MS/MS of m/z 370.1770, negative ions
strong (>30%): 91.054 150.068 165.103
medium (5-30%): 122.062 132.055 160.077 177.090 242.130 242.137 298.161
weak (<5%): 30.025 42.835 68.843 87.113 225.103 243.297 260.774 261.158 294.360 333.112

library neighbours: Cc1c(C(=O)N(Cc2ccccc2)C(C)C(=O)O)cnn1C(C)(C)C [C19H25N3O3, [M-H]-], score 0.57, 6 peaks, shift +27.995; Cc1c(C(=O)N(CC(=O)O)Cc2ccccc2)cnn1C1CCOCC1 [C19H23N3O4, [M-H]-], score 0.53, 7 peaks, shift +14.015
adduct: [M-H]-
formula: C20H25N3O4
smiles: Cc1c(C(=O)N(Cc2ccccc2)C(C)C(=O)O)cnn1C1CCOCC1
instrument: Bruker timsTOF Pro 2
collision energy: 40 eV
ccs: 203.2
